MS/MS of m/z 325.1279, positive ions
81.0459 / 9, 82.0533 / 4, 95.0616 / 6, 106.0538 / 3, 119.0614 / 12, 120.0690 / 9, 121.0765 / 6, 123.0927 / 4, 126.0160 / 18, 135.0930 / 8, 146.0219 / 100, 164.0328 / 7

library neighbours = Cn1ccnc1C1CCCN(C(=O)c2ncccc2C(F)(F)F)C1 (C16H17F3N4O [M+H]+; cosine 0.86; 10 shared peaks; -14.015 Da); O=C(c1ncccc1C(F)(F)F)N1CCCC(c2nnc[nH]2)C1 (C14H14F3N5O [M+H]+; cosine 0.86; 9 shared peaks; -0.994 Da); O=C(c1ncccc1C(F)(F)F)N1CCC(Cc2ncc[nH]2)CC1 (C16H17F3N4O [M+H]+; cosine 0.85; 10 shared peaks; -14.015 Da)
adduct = [M+H]+
formula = C15H15F3N4O
precursor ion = C15H16F3N4O+
fragments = 146.0219 C6H3F3N+, 121.0765 C7H9N2+, 82.0533 C4H6N2+
smiles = O=C(c1ccc(C(F)(F)F)cn1)N1CCCC(c2ncc[nH]2)C1
instrument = Bruker timsTOF Pro 2
collision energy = 60 eV
ccs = 171.8
